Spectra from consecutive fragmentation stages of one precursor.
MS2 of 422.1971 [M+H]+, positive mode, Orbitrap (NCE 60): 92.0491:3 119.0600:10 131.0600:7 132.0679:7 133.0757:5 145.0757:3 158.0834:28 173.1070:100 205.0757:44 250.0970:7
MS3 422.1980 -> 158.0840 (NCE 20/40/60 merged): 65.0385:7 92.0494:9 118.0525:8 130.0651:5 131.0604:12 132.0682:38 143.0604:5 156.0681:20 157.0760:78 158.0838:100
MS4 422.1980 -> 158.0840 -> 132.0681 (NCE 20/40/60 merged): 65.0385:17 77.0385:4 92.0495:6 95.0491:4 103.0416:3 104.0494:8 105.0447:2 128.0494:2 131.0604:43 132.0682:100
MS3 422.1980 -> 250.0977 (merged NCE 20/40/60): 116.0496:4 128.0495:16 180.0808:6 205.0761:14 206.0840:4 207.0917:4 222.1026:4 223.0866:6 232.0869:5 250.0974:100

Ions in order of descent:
C26H24N5O+ -(C16H14N3O)-> C10H10N2+ -(C2H2)-> C8H8N2+
C26H24N5O+ -(C11H12N2)-> C15H12N3O+
1. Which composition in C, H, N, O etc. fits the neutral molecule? C26H23N5O
2. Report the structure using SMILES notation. CC(C)C(NC(=O)c1cc(-c2cccnc2)nc2ccccc12)c1nc2ccccc2[nH]1
